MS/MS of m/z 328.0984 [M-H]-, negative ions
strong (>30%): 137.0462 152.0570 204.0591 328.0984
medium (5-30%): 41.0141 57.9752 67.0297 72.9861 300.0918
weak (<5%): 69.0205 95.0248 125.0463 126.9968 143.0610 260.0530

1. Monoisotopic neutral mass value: 329.1059
2. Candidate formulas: C10H20FN3O6S (0.0 ppm), C14H15N7OS (-0.6 ppm), C8H14F3N7O4 (-0.8 ppm), C10H17F6NO4 (-1.5 ppm); 31 CHNOPSFCl formulas within 5 ppm
3. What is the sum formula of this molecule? C14H15N7OS
4. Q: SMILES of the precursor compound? CC(C(=O)Nc1nnc(CCc2ccccc2)s1)n1cnnn1
5. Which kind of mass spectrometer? Orbitrap ID-X
6. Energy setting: stepped or merged NCE 20/30/60
